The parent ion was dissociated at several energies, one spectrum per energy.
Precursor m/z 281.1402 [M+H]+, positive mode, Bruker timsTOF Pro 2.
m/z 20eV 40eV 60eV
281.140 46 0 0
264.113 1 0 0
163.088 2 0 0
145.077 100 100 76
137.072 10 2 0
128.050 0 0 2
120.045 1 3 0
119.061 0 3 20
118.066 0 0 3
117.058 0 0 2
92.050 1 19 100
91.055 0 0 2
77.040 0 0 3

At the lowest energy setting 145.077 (C9H9N2+) is the base peak; at the highest, 92.050 (C6H6N+) is.
Question: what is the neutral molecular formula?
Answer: C16H16N4O
Question: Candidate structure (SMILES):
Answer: Cc1cccc(C(=O)NC(C)c2nc3ccccc3[nH]2)n1
